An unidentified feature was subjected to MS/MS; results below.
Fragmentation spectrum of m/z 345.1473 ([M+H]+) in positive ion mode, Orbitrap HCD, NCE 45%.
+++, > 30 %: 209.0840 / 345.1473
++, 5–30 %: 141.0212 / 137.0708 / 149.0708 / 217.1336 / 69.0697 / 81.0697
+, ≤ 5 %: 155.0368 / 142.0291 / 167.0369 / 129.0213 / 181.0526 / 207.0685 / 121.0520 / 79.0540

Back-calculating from [M+H]+, 345.1473 - 1.0073 yields a neutral mass of 344.1400 Da.
Formula: C18H21ClN4O, -1.1 ppm, RDBE 10 (one of 35 candidates at 5 ppm).
MS2 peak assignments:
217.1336 C13H17N2O+, loss of C5H5ClN2
209.0840 C11H14ClN2+, loss of C7H8N2O
155.0368 C7H8ClN2+, loss of C11H14N2O
149.0708 C8H9N2O+, loss of C10H13ClN2
142.0291 C9H4NO+, loss of C9H18ClN3
141.0212 C6H6ClN2+, loss of C12H16N2O
137.0708 C7H9N2O+, loss of C11H13ClN2
81.0697 C6H9+, loss of C12H13ClN4O
69.0697 C5H9+, loss of C13H13ClN4O
Portions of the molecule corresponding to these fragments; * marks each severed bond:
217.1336 *CCC(CC*)Cn1nc(C2CC2)ccc1=O
209.0840 *CC1CCN(c2ccncc2Cl)CC1
149.0708 *Cn1nc(C2CC2)ccc1=O
137.0708 *n1nc(C2CC2)ccc1=O
The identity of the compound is O=c1ccc(C2CC2)nn1CC1CCN(c2ccncc2Cl)CC1, formula C18H21ClN4O.
